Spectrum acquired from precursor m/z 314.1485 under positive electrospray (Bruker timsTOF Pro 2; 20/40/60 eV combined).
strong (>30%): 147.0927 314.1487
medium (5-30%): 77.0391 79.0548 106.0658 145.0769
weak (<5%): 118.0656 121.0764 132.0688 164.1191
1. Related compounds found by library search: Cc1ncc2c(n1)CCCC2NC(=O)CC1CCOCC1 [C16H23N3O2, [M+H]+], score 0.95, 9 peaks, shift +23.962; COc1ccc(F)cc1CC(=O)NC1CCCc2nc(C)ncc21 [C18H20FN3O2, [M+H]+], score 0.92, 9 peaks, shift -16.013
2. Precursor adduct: [M+H]+
3. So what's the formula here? C15H18F3N3O
4. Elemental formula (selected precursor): C15H19F3N3O+
5. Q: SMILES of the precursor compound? Cc1ncc2c(n1)CCCC2NC(=O)CC1(C(F)(F)F)CC1
